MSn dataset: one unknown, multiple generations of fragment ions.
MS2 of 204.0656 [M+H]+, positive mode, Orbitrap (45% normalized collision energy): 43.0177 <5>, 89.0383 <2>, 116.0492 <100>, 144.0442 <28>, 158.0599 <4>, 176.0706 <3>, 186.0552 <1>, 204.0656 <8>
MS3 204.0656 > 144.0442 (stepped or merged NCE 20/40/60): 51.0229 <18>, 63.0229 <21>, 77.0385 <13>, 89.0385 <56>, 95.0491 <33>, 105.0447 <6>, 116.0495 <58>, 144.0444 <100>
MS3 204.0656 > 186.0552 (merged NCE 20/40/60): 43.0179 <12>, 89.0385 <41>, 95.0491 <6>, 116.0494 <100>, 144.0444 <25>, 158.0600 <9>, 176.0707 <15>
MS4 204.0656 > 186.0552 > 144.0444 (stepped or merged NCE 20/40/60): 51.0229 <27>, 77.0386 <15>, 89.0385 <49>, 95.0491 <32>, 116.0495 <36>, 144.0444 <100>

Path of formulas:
C11H10NO3+ -(C2H4O2)-> C9H6NO+
C11H10NO3+ -(H2O)-> C11H8NO2+ -(C2H2O)-> C9H6NO+
Write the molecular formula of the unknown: C11H9NO3
Structure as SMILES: Cc1oc(-c2ccccc2)nc1C(=O)O
